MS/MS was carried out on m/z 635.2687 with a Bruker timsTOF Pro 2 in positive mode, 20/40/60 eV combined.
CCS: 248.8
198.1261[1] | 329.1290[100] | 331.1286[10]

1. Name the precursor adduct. [2M+Na]+
2. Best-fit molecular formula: C16H22N2O2S
3. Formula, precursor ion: C32H44N4NaO4S2+
4. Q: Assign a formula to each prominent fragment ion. 329.1290 C16H22N2NaO2S+
5. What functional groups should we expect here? amide; thioether; benzene ring; pyrrolidine
6. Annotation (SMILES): Cc1ccc(C2CCCN2C(=O)CSCC(N)=O)cc1C
7. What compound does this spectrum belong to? 2-({2-[2-(3,4-dimethylphenyl)pyrrolidin-1-yl]-2-oxoethyl}sulfanyl)acetamide
